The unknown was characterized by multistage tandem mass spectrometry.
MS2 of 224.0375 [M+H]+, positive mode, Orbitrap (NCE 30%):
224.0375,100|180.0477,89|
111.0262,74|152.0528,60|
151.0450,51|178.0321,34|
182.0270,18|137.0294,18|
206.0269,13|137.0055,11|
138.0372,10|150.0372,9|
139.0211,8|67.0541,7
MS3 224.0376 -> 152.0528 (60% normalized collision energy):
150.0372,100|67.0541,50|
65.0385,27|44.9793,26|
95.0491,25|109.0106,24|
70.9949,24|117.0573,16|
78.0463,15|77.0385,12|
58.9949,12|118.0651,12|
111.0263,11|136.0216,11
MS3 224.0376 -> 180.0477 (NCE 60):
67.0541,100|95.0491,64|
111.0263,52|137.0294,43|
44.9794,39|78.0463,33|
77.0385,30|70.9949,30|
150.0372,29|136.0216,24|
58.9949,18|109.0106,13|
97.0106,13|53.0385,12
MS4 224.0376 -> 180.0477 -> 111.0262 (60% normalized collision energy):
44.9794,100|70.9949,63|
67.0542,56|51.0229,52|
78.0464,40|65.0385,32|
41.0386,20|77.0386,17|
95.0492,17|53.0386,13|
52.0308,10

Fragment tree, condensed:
C10H10NO3S+ -(C2O3)-> C8H10NS+
C10H10NO3S+ -(CO2)-> C9H10NOS+
1. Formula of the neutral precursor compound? C10H9NO3S
2. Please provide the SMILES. Cc1nc(-c2cc(C(=O)O)oc2C)cs1
